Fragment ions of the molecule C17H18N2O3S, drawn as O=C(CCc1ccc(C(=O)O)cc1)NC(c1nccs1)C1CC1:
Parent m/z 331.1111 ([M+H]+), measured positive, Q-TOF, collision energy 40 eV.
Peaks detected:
138.0379,100;136.0221,46;123.0142,37;98.0062,5;140.0334,5;105.0575,4;111.0268,2
